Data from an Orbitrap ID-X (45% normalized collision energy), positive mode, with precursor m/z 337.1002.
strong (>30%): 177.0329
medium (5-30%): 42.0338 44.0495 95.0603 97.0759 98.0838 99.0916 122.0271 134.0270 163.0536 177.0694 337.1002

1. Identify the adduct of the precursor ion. [M+H]+
2. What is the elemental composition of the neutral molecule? C11H20N4O4S2
3. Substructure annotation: sulfonamide; imidazole
4. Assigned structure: C1CN(S(=O)(=O)c2cn(C)c(C)n2)CCCN1S(C)(=O)=O
